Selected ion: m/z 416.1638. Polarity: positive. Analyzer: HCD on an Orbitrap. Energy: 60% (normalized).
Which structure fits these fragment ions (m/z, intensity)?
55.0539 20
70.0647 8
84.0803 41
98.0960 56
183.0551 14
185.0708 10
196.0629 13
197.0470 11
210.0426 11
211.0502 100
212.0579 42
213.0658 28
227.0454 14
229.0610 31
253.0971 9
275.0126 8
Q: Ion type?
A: [M+H]+
Q: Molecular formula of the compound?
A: C21H25N3O4S
Q: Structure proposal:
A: CCCN1C(=O)c2cc(S(=O)(=O)N3CCCCC3C)ccc2Oc2cccnc21
Q: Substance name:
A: 8-[(2-METHYLPIPERIDINO)SULFONYL]-11-PROPYLPYRIDO[3,2-B][1,4]BENZOXAZEPIN-10(11H)-ONE
